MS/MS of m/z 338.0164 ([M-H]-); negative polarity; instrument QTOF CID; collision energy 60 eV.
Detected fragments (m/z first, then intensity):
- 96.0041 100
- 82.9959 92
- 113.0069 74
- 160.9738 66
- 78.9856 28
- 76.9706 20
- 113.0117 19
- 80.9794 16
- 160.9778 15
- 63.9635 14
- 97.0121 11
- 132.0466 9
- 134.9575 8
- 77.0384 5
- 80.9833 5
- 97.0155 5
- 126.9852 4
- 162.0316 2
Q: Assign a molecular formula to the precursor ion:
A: C14H12NO5S2-
Q: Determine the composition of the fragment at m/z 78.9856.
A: CH3O2S-
Q: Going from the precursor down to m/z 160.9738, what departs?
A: C9H7NO3
Q: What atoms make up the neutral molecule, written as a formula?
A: C14H13NO5S2
Q: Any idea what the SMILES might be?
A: O=C(O)c1cccc(CNC(=O)c2sccc2S(C)(=O)=O)c1
